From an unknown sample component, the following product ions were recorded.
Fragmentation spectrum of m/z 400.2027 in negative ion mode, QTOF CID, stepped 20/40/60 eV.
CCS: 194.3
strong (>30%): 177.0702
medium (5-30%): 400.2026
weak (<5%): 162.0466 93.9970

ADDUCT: [M-H]-
NEUTRAL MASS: 401.2097
PRECURSOR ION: C17H30N5O4S-
FRAGMENTS: 177.0702 C6H13N2O2S-; 93.9970 CH4NO2S-
FORMULA: C17H31N5O4S
RDBE: 5
GROUPS: sulfonamide, urea, piperidine, pyrrolidine
SMILES: O=C(N1CCCC1)N1CCCC(NC(=O)N2CCCC(NS(C)(=O)=O)C2)C1
